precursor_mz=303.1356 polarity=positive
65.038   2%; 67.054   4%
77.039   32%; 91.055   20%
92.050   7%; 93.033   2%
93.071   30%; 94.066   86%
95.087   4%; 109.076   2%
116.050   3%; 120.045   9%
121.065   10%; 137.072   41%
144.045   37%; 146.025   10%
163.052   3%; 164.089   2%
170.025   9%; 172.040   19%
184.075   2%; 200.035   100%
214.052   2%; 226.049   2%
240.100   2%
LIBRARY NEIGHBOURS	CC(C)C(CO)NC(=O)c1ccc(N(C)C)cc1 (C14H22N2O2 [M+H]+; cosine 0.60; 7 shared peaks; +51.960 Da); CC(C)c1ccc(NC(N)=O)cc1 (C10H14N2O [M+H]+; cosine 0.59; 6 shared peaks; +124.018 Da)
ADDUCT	[M+H]+
FORMULA	C16H18N2O4
PRECURSOR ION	C16H19N2O4+
FRAGMENTS	200.035 C11H6NO3+; 172.040 C10H6NO2+; 144.045 C9H6NO+; 137.072 C7H9N2O+; 94.066 C6H8N+; 93.071 C7H9+; 91.055 C7H7+; 77.039 C6H5+
DIAGNOSTIC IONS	77.039 = phenyl
SMILES	c1(NC(=O)C2(C(=O)O)CC3(CCC3)C2)cccc(C(N)=O)c1
NAME	2-[(3-carbamoylphenyl)carbamoyl]spiro[3.3]heptane-2-carboxylic acid
INSTRUMENT	Bruker timsTOF Pro 2
COLLISION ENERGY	40 eV
CCS	177.0
